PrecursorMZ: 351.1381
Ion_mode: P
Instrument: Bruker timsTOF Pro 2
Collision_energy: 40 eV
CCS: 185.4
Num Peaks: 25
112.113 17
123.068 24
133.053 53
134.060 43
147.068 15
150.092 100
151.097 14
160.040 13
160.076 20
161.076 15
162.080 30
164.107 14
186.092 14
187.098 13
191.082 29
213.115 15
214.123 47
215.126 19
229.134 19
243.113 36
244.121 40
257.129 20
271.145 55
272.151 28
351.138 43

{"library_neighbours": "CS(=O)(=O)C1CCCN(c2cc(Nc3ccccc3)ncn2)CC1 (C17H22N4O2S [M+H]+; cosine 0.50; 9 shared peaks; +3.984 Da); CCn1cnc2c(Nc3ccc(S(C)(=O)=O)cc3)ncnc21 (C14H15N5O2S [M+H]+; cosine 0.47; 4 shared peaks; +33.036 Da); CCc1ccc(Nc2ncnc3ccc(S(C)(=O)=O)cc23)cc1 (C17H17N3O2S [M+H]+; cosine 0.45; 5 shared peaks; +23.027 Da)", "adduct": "[M+H]+", "formula": "C17H22N2O4S", "precursor_ion": "C17H23N2O4S+", "smiles": "Cc1ccc2oc(C(=O)N(C)C3CCCCC3S(C)(=O)=O)cc2n1"}
